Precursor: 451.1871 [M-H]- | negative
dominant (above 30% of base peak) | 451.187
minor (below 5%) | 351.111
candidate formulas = C25H28N2O6 (-0.8 ppm), C17H30ClFN6O5 (-1.4 ppm), C18H34ClN4O5P (-2.6 ppm), C19H34Cl2N4O4 (-3.0 ppm), C26H24N6O2 (-3.8 ppm); 101 CHNOPSFCl formulas within 5 ppm
formula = C26H24N6O2
class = Diazanaphthalenes / Benzodiazines
groups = amide, aniline nitrogen, benzene ring, pyrazole, pyrimidine
smiles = c12cn[nH]c1ccc(Nc1nc(-c3cccc(OCC(=O)NC(C)C)c3)nc3ccccc13)c2
instrument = Orbitrap ID-X
collision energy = 20% (normalized)
